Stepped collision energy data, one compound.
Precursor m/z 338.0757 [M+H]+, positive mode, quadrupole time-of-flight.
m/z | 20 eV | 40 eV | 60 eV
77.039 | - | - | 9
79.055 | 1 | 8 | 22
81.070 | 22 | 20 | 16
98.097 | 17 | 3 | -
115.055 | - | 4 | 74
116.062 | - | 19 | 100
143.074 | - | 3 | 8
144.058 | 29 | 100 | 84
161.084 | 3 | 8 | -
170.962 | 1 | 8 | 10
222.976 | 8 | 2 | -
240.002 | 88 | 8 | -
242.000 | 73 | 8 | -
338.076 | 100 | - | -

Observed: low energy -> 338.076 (C16H21BrNO2+) base peak; high energy -> 116.062 (C9H8+) base peak.
formula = C16H20BrNO2
smiles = O=C(NC1CCC(O)CC1)C1CC1c1cccc(Br)c1
